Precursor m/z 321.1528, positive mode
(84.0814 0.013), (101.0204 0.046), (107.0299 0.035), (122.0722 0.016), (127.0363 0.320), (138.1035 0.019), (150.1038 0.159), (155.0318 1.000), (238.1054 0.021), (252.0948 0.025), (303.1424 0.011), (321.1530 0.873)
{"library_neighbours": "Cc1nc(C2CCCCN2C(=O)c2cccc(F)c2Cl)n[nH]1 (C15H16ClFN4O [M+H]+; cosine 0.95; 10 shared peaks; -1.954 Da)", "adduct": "[M+H]+", "formula": "C16H18F2N4O", "fragments": "155.0318 C8H5F2O+, 127.0363 C7H5F2+", "smiles": "Cc1nc(C2CCCCN2C(=O)c2cc(F)c(C)cc2F)n[nH]1", "instrument": "Bruker timsTOF Pro 2", "collision_energy": "stepped 20/40/60 eV", "ccs": "174.8"}
